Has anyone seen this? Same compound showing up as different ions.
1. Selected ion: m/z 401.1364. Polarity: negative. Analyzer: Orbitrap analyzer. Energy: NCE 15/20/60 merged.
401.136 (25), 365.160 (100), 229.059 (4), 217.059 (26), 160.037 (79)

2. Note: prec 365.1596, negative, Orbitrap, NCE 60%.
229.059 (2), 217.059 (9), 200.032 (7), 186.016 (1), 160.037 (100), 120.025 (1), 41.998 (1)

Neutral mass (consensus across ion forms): 366.1670 from 401.1364 as [M+Cl]-, 366.1669 from 365.1596 as [M-H]-
Q: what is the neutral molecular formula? C18H21F3N4O. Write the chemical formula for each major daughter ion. from the [M+Cl]- precursor, 365.160 C18H20F3N4O-; 160.037 C7H5F3N-. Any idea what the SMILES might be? Cn1nccc1C1CCCN(CC(=O)Nc2cccc(C(F)(F)F)c2)C1.
